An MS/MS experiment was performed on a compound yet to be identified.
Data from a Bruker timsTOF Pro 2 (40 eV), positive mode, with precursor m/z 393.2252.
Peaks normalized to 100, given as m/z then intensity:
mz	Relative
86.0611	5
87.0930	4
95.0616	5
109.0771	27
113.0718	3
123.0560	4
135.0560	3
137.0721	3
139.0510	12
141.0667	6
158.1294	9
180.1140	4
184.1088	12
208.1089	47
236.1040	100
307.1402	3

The [M+H]+ assignment implies a neutral mass of 393.2252 - 1.0073 = 392.2179 Da.
Of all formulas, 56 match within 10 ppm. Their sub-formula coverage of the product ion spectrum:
C15H29FN6O5 -1.1 ppm, 99%
C18H28N6O4 +1.8 ppm, 100%
C16H30F2N6OS +2.4 ppm, 100%
C16H25FN10O -4.5 ppm, 91%
C18H28F4N4O -5.1 ppm, 91%
Parsimony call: C18H28N6O4 (+1.8 ppm, RDBE 8) beats C16H30F2N6OS, which covers the fragments equally but needs more heteroatom kinds.
Assigned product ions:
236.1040 C11H14N3O3+, loss of C7H15N3O
208.1089 C10H14N3O2+, loss of C8H15N3O2
184.1088 C8H14N3O2+, loss of C10H15N3O2
158.1294 C7H16N3O+, loss of C11H13N3O3
141.0667 C6H9N2O2+, loss of C12H20N4O2
139.0510 C6H7N2O2+, loss of C12H22N4O2
109.0771 C6H9N2+, loss of C12H20N4O4
95.0616 C5H7N2+, loss of C13H22N4O4
86.0611 C4H8NO+, loss of C14H21N5O3
Confirmed: CCN1C(=O)COC(C(=O)N(C)CC(=O)N2CCNCC2)C1c1cnn(C)c1 (C18H28N6O4).
